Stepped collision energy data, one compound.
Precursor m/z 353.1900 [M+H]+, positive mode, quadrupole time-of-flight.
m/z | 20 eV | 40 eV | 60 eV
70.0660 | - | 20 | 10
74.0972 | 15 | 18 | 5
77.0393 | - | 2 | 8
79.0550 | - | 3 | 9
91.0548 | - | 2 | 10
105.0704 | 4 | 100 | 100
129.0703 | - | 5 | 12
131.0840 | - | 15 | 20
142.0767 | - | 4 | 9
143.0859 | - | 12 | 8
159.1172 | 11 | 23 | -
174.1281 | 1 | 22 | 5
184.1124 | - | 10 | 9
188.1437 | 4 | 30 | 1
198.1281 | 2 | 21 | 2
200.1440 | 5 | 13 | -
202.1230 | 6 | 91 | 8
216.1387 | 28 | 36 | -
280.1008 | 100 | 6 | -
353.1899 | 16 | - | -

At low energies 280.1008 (C14H18NO3S+) dominates the spectrum; 105.0704 (C8H9+) does so at high energies.
{"formula": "C18H28N2O3S", "smiles": "CCN(CC)S(=O)(=O)CC(=O)N1CCCC1Cc1ccc(C)cc1"}
